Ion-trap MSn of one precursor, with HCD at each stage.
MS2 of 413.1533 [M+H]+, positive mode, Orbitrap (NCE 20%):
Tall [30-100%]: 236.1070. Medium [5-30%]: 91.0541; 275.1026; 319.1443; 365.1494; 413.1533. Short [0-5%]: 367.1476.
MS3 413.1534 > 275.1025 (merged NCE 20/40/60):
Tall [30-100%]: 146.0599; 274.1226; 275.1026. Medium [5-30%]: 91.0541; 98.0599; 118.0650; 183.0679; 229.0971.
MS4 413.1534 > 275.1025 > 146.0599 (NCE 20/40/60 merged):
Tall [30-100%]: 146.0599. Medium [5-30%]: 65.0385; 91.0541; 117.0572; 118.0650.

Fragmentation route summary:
C22H25N2O4S+ -(C8H10S)-> C14H15N2O4+ -(C5H7NO3)-> C9H8NO+
Question: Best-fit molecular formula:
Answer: C22H24N2O4S
Question: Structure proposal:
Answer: O(Cc1ccccc1)c1ccc2c(ccn2CC(=O)NC(CCSC)C(=O)O)c1
